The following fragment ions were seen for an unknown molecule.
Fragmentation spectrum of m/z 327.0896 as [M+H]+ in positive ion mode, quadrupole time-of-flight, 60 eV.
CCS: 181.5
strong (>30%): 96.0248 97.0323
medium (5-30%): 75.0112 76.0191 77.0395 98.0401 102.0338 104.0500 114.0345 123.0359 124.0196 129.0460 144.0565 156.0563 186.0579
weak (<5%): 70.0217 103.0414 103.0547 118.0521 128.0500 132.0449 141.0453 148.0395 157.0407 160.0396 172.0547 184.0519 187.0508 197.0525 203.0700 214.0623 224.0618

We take [M+H]+, so the intact neutral weighs 327.0896 - 1.0073 = 326.0823 Da.
formula_candidates=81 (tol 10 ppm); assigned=C16H11FN4O3; error=+2.5 ppm; rdbe=13
Diagnostic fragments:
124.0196 C6H3FNO+, loss of C10H9N3O2
123.0359 C6H4FN2+, loss of C10H8N2O3
98.0401 C5H5FN+, loss of C11H7N3O3
97.0323 C5H4FN+, loss of C11H8N3O3
96.0248 C5H3FN+, loss of C11H9N3O3
Fragment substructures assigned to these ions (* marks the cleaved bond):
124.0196 *C(=O)c1cncc(F)c1
98.0401 *c1cncc(F)c1
97.0323 *c1cncc(F)c1
96.0248 *c1cncc(F)c1
In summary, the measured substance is O=C(Nc1[nH]ncc1-c1ccc2c(c1)OCO2)c1cncc(F)c1, of composition C16H11FN4O3.
